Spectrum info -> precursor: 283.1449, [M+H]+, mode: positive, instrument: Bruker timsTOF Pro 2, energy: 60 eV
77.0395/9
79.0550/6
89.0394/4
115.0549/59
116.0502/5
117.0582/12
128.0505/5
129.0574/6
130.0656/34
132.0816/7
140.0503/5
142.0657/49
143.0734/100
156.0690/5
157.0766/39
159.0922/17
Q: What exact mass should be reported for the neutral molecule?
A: 282.1368
Q: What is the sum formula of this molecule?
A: C17H18N2O2
Q: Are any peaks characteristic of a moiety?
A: 77.0395 = phenyl
Q: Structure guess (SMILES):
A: O=C(NCc1cnc2ccccc2c1)C1CC2CCC1O2
Q: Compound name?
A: N-[(quinolin-3-yl)methyl]-7-oxabicyclo[2.2.1]heptane-2-carboxamide
